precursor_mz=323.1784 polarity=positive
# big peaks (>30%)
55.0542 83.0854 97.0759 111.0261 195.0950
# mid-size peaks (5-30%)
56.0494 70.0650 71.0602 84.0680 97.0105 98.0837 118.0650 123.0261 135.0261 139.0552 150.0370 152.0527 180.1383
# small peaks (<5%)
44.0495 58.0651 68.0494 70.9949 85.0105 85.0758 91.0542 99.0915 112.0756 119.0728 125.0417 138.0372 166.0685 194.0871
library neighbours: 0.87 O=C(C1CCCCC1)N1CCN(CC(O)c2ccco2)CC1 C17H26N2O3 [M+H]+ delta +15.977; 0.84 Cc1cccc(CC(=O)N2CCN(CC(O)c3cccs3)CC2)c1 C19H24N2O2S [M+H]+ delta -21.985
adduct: [M+H]+
neutral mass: 322.1715
formula: C17H26N2O2S
precursor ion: C17H27N2O2S+
smiles: O=C(CC1CCCC1)N1CCN(CC(O)c2cccs2)CC1
instrument: Orbitrap ID-X
collision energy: NCE 60%
